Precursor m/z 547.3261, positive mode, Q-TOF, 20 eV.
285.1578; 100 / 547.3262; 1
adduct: [2M+Na]+
neutral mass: 262.1681
formula: C15H22N2O2
rdbe: 6
